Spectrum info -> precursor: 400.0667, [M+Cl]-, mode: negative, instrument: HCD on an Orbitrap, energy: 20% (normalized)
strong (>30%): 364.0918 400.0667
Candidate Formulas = C10H19F4N5OS2 (+1.6 ppm), C14H18ClF6NO (-2.2 ppm), C17H20ClN3O2S (+2.3 ppm), C10H22F2N3O5PS (-3.5 ppm); 60 CHNOPSFCl formulas within 5 ppm
Formula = C17H20ClN3O2S
Groups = tertiary amine; urea; benzene ring; morpholine; thiophene; aryl chloride
Smiles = O=C(NCC(c1cccs1)N1CCOCC1)Nc1cccc(Cl)c1
